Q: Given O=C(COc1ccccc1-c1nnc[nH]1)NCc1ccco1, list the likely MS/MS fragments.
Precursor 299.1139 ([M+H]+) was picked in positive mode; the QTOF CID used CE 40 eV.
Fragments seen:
30-100%: 162.066 [C8H8N3O+] 137.071 95.024 81.034 [C5H5O+]
5-30%: 219.088 [C10H11N4O2+] 214.098 147.055 120.045 [C7H6NO+]
0-5%: 242.093 202.062 [C10H8N3O2+] 174.067 [C9H8N3O+] 120.081 [C8H10N+]
Collision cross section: 173.8
